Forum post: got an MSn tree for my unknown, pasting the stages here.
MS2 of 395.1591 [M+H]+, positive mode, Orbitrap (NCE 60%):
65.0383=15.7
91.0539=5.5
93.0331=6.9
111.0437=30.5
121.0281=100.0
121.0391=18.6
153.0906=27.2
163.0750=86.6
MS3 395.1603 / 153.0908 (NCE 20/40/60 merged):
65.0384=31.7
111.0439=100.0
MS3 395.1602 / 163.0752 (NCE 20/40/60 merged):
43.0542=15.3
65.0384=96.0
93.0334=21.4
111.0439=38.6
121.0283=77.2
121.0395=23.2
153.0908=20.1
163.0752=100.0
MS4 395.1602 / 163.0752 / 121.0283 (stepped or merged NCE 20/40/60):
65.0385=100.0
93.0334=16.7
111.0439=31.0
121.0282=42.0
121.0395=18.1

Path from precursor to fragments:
C22H23N2O5+, minus C12H12N2O3 gives C10H11O2+, minus C3H6 gives C7H5O2+
formula: C22H22N2O5
smiles: CCCOc1cccc(C(=O)Nc2cc(NC(=O)c3ccco3)ccc2OC)c1
